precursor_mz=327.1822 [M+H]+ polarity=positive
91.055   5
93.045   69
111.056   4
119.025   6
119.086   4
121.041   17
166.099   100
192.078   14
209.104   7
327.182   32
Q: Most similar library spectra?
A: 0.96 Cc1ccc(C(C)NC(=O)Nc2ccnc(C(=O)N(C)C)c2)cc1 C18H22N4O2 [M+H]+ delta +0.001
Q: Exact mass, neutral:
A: 326.1743
Q: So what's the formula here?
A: C18H22N4O2
Q: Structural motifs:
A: amide, urea, benzene ring, pyridine
Q: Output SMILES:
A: CN(C)C(=O)c1cc(NC(=O)NC(C)(C)c2ccccc2)ccn1
Q: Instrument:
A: Bruker timsTOF Pro 2
Q: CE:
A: 20/40/60 eV combined
Q: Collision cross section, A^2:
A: 180.3
